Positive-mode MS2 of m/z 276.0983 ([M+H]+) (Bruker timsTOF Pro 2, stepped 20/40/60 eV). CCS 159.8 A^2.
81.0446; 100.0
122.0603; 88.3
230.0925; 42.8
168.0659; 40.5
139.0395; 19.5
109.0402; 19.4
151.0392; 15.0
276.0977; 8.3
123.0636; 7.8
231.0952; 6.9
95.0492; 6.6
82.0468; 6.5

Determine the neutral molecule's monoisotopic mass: 275.0906
Top-ranked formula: C13H13N3O4
Key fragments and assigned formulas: 230.0925 C12H12N3O2+, 122.0603 C7H8NO+, 81.0446 C4H5N2+
What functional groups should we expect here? carboxylic acid; amide; furan; pyrazole
Structure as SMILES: O=C(O)C1c2ccoc2CCN1C(=O)Cc1ccn[nH]1
What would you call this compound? 5-[2-(1H-pyrazol-5-yl)acetyl]-4H,5H,6H,7H-furo[3,2-c]pyridine-4-carboxylic acid
